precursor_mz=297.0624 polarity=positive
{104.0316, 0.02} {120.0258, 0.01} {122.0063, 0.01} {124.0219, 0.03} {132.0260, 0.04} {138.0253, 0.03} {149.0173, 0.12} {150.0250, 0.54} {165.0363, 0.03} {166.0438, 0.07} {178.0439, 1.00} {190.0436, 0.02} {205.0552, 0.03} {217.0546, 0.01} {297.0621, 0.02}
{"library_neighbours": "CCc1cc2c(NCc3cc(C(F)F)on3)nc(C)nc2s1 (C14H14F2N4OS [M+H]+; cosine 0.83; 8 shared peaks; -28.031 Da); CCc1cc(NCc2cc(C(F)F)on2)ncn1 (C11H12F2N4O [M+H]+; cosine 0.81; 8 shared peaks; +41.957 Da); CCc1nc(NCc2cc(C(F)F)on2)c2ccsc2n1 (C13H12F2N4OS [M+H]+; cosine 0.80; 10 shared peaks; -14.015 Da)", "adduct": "[M+H]+", "formula": "C12H10F2N4OS", "groups": "thiophene; pyrimidine", "smiles": "Cc1csc2ncnc(NCc3cc(C(F)F)on3)c12", "name": "N-{[5-(difluoromethyl)-1,2-oxazol-3-yl]methyl}-5-methylthieno[2,3-d]pyrimidin-4-amine", "instrument": "Bruker timsTOF Pro 2", "collision_energy": "40 eV", "ccs": "165.7"}
